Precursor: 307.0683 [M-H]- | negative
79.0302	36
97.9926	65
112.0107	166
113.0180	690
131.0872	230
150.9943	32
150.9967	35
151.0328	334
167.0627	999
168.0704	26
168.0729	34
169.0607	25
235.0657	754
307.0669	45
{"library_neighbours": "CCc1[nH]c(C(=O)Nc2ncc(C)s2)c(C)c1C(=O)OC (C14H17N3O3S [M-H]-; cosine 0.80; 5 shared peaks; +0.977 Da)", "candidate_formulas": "C15H17ClN2OS (+1.8 ppm), C13H22ClO2PS (-3.5 ppm), C13H19ClFO3P (+3.7 ppm), C16H15F2O2P (-7.1 ppm), C9H17Cl2F3N4 (-8.6 ppm); 70 CHNOPSFCl formulas within 10 ppm", "formula": "C15H17ClN2OS", "fragments": "168.0729 C8H12N2S-, 167.0627 C10H12Cl-, 151.0328 C7H7N2S-, 150.9967 C6H3N2OS-, 150.9943 C8H4ClO-, 131.0872 C10H11-, 113.0180 C4H5N2S-, 112.0107 C4H4N2S-", "groups": "amide, benzene ring, thiazole, aryl chloride", "smiles": "C(=O)(Nc1nc(C)cs1)C(c1ccc(Cl)cc1)C(C)C", "name": "2-(4-chlorophenyl)-3-methyl-N-(4-methyl-1,3-thiazol-2-yl)butanamide", "instrument": "Bruker timsTOF Pro 2", "collision_energy": "40 eV", "ccs": "176.9"}
